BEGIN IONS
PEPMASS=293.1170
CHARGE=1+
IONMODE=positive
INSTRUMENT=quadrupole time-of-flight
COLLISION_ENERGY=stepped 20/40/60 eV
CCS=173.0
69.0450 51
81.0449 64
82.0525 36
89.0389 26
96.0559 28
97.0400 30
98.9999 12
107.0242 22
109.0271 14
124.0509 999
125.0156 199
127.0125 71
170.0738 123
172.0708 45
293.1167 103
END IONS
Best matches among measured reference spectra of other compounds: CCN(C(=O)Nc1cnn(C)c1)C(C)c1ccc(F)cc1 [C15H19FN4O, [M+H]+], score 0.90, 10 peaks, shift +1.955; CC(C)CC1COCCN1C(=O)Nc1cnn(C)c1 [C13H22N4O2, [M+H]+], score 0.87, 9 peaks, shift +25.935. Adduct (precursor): [M+H]+. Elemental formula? C14H17ClN4O. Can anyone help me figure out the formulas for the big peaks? 170.0738 C9H13ClN+, 125.0156 C7H6Cl+, 124.0509 C5H6N3O+. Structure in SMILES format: n1(C)cc(NC(=O)N(CC)Cc2cccc(Cl)c2)cn1.
